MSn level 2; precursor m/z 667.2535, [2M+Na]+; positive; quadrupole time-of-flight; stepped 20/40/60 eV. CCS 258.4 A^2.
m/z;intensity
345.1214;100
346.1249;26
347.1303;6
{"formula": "C19H18N2O3"}
